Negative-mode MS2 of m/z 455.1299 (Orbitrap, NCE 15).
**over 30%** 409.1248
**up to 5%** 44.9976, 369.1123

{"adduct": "[M+HCOO]-", "candidate_formulas": "C19H21ClF2N4O2 (-1.0 ppm), C16H28Cl2N4O2S (+1.7 ppm), C11H23Cl2F3N8O (-1.7 ppm), C17H20F2N6O2S (-4.8 ppm); 97 CHNOPSFCl formulas within 5 ppm", "formula": "C19H21ClF2N4O2", "fragments": "409.1248 C19H20ClF2N4O2-", "smiles": "CC(C)Cn1ncc(C(=O)NC2CCN(c3ccc(Cl)cc3)C2=O)c1C(F)F"}
